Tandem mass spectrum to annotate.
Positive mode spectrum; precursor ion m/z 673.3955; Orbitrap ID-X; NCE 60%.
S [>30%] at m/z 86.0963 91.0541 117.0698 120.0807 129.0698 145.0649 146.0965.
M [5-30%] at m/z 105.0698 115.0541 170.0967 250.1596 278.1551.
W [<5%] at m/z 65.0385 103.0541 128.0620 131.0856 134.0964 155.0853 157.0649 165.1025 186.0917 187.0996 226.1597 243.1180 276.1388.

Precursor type [M+H]+; M(neutral) = 673.3955 - 1.0073 = 672.3882 Da.
5 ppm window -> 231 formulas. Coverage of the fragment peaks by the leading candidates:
C34H53ClN8O4 +0.6 ppm, 100%
C39H52N4O6 -0.7 ppm, 100%
C35H48F4N8O -0.7 ppm, 100%
C33H53N8O5P +0.8 ppm, 100%
Coverage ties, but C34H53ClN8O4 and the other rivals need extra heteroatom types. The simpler C39H52N4O6 is right (-0.7 ppm; RDBE 16).
Product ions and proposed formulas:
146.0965 C10H12N+, loss of C29H41N3O6
145.0649 C10H9O+, loss of C29H44N4O5
129.0698 C10H9+, loss of C29H44N4O6
120.0807 C8H10N+, loss of C31H43N3O6; phenylalanine immonium
117.0698 C9H9+, loss of C30H44N4O6
91.0541 C7H7+, loss of C32H46N4O6; benzyl/tropylium
86.0963 C5H12N+, loss of C34H41N3O6; leucine/isoleucine immonium
Structural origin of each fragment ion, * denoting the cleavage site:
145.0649 *CC(Cc1ccccc1)C(*)=O
117.0698 *CC(*)Cc1ccccc1
86.0963 *NC(*)CC(C)C
Candidate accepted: CC(C)CC(NC(=O)C(Cc1ccccc1)CC(O)C(Cc1ccccc1)NC(=O)OC(C)(C)C)C(=O)NC(Cc1ccccc1)C(N)=O, C39H52N4O6.
Stereochemistry: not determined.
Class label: Peptidomimetics / Hybrid peptides
